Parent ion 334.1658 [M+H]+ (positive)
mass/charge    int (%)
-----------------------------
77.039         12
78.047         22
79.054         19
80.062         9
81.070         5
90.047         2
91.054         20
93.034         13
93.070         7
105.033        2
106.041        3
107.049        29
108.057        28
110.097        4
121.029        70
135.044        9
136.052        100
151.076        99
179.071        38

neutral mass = 333.1576
formula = C18H23NO5
diagnostic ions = 135.044 = methylenedioxybenzyl or methoxybenzoyl, 77.039 = phenyl
groups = carboxylic acid, amide, methoxy, benzene ring, pyrrolidine
smiles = COc1cc(C)c(C(=O)N2CC3CCCC3(C(=O)O)C2)cc1OC
name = (3aS,6aR)-2-(4,5-dimethoxy-2-methylbenzoyl)-octahydrocyclopenta[c]pyrrole-3a-carboxylic acid
instrument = Bruker timsTOF Pro 2
collision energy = 60 eV
ccs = 180.0
